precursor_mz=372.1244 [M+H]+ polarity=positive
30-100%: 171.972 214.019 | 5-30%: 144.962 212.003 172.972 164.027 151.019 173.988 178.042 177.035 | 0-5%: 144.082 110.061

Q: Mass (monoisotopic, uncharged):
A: 371.1167
Q: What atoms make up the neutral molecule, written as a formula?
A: C17H23Cl2N3O2
Q: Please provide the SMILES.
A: CC(C)(O)C1CN(C(=O)NC2CCN(c3ccc(Cl)cc3Cl)C2)C1
Q: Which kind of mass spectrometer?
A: Bruker timsTOF Pro 2
Q: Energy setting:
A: 60 eV
Q: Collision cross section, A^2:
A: 189.4
